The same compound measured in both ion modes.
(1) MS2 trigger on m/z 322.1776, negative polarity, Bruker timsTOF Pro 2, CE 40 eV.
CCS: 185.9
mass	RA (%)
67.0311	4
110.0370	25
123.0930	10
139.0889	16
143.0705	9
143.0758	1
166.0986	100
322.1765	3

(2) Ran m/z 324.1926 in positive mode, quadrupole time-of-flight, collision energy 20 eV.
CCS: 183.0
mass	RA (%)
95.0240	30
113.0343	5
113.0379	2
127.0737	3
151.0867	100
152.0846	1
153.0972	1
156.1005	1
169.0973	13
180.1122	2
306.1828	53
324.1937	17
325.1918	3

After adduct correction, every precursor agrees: 323.1849 from 322.1776 as [M-H]-, 323.1853 from 324.1926 as [M+H]+.
1. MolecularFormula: C16H25N3O4
2. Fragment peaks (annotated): from the [M+H]+ precursor, 306.1828 C16H24N3O3+, 151.0867 C8H11N2O+, 95.0240 C4H3N2O+
3. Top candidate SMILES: CC(C)(C)n1cc(C(=O)NCC(C(=O)O)C2CCOCC2)cn1
